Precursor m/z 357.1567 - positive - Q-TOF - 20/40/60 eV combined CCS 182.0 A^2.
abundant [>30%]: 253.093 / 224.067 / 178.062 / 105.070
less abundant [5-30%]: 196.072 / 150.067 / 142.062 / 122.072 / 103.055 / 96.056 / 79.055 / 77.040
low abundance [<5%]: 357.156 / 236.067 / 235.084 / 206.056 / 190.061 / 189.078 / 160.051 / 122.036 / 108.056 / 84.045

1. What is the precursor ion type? [M+H]+
2. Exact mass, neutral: 356.1485
3. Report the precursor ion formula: C18H21N4O4+
4. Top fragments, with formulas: 253.093 C10H13N4O4+; 224.067 C9H10N3O4+; 196.072 C8H10N3O3+; 178.062 C8H8N3O2+; 150.067 C7H8N3O+; 142.062 C5H8N3O2+; 105.070 C8H9+; 96.056 C4H6N3+
5. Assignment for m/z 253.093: C10H13N4O4+
6. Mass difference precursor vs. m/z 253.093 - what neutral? C8H8
7. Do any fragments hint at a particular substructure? 77.040 = phenyl
8. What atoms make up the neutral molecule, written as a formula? C18H20N4O4
9. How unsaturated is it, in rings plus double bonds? 11
10. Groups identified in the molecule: carboxylic acid, amide, lactam, benzene ring, pyrazole
11. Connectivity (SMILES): CC(c1ccccc1)N1CC(C(=O)Nc2ccn(CC(=O)O)n2)CC1=O
